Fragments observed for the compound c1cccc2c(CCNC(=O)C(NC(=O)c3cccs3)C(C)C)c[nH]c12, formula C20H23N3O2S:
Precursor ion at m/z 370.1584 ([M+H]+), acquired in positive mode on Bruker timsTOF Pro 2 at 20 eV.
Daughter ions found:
Big peaks (>30%): 144.081 [C10H10N+] 182.064 [C9H12NOS+] 161.108 [C10H13N2+] | Mid-size peaks (5-30%): 210.059 [C10H12NO2S+] 110.991 [C5H3OS+]
